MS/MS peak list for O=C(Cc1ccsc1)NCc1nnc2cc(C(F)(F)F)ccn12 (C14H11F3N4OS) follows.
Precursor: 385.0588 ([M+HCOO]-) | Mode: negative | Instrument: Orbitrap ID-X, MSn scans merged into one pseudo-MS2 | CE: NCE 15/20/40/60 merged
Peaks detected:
strong (>30%): 242.042 339.053 [C14H10F3N4OS-]
medium (5-30%): 241.034 186.028 [C7H3F3N3-] 44.998
weak (<5%): 199.036 339.014 41.998 [CNO-] 134.022
